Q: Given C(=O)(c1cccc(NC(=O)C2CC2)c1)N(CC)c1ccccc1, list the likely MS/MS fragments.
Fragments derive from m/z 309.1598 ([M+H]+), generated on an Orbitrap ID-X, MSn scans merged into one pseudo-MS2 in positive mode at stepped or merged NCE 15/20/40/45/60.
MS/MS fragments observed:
dominant (>30%): 69.033 [C4H5O+]	188.071 [C11H10NO2+]	309.160 [C19H21N2O2+]
intermediate (5-30%): 120.044 [C7H6NO+]	160.076 [C10H10NO+]	178.086
minor (<5%): 41.039 [C3H5+]	51.023 [C4H3+]	65.039	77.039 [C6H5+]	92.049 [C6H6N+]	95.049	117.057 [C8H7N+]	132.081 [C9H10N+]	148.075 [C9H10NO+]
